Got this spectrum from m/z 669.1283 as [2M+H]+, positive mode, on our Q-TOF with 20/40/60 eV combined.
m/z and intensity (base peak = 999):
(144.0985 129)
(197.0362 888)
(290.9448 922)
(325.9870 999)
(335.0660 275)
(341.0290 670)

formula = C13H13F3N2O3S
smiles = CC(Cc1nc(-c2ccc(S(C)(=O)=O)cc2)no1)C(F)(F)F
